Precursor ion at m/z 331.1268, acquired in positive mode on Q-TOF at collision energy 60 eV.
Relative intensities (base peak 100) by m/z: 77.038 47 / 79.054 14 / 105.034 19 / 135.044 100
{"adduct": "[M+H]+", "formula": "C15H17F3N2O3", "smiles": "CN(Cc1ccc2c(c1)OCO2)C(=O)C1CNCC1C(F)(F)F"}
